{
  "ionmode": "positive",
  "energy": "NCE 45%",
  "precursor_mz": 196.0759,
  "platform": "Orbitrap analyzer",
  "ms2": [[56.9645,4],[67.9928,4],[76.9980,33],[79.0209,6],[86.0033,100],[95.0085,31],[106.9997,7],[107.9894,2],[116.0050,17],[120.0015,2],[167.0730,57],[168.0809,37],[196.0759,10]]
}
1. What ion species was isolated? [M+H-H2O]+
2. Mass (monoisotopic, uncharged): 213.0790
3. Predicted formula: C13H11NO2
4. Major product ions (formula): 168.0809 C12H10N+, 167.0730 C12H9N+
5. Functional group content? carboxylic acid, benzene ring, pyridine
6. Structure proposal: O=C(O)c1nc2ccccc2cc1C1CC1
7. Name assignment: 3-Cyclopropylquinoline-2-carboxylic acid
